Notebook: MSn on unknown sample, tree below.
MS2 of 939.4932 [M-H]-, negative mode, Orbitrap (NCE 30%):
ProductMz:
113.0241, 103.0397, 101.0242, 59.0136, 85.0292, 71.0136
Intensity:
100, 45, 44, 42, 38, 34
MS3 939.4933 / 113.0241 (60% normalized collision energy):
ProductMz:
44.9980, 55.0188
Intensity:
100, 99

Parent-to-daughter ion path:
C48H75O18-, minus C43H70O15 gives C5H5O3-
Question: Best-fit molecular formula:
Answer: C48H76O18
Question: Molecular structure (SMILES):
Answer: CC1CCC2(C(=O)O)CCC3(C(=O)O)C(=CCC4C5(C)CCC(OC6OC(CO)C(O)C(OC7OC(C)C(OC8OC(C)C(O)C(O)C8O)C(O)C7O)C6O)C(C)(C)C5CCC43C)C2C1C
